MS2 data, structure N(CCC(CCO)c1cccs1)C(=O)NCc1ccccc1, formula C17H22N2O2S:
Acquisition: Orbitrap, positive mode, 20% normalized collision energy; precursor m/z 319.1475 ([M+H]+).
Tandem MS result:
85.065 <44>, 91.054 <434>, 108.080 <656>, 151.057 <116>, 162.974 <97>, 168.084 <72>, 169.068 <183>, 180.984 <139>, 186.095 <999>, 302.121 <40>, 319.148 <112>
